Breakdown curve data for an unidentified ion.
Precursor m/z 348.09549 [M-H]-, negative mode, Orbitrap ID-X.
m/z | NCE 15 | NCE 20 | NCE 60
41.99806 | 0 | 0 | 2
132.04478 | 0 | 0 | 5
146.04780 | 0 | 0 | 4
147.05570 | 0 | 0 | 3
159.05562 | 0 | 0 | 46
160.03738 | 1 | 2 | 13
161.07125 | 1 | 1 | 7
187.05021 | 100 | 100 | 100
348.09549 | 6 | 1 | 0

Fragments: 160.03738 C7H5F3N-, 159.05562 C9H7N2O-
Formula: C17H14F3N3O2
Smiles: Cc1cc(C)n(CC(=O)Nc2ccccc2C(F)(F)F)c(=O)c1C#N
